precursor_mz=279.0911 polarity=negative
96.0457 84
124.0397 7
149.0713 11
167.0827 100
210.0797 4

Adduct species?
[M-H]-
Computed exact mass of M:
280.0979
MolecularFormula:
C14H17ClN2O2
Label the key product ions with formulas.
210.0797 C13H10N2O-; 167.0827 C8H11N2O2-; 149.0713 C8H9N2O-; 124.0397 C6H6NO2-; 96.0457 C5H6NO-
Assigned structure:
C1CCC(=O)NC1C(=O)NC(C)c1ccccc1Cl
Instrument:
Bruker timsTOF Pro 2
Energy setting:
40 eV
CCS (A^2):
167.9
